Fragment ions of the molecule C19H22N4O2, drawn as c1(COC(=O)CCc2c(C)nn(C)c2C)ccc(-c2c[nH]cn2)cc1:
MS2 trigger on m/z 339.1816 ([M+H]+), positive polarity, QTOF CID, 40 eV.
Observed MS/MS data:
# 质荷比,相对强度
157.0764,1.000
183.1134,0.437
123.0919,0.321
130.0668,0.041
137.1076,0.025
